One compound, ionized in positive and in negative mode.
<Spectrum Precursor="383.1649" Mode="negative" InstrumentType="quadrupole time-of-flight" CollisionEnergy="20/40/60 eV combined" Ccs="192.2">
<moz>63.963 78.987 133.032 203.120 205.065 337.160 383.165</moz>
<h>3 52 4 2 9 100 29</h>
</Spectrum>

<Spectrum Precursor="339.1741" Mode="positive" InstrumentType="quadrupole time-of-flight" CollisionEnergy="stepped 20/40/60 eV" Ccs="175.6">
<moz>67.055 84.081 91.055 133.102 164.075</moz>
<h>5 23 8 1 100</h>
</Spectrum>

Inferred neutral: 338.1667 from 383.1649 as [M+HCOO]-; 338.1668 from 339.1741 as [M+H]+
formula	C17H26N2O3S
fragments	from the [M+H]+ precursor, 164.075 C6H14NO2S+; 91.055 C7H7+; 84.081 C5H10N+; 67.055 C5H7+
smiles	CC(NC(=O)NCC1(S(C)(=O)=O)CCC1)C(C)c1ccccc1
